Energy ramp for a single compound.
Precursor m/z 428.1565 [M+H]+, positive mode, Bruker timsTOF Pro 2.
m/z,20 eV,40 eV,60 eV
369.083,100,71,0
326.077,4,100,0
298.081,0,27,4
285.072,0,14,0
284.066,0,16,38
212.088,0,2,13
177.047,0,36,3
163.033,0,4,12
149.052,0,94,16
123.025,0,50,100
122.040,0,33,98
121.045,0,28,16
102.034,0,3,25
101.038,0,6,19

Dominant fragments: 369.083 C18H14FN4O2S+; 326.077 C17H13FN3OS+; 298.081 C16H13FN3S+; 284.066 C15H11FN3S+
What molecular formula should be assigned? C21H22FN5O2S
Resolved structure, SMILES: Cc1ccc(-n2c(SCC(=O)NC(=O)NC(C)C)nnc2-c2ccccc2F)cc1
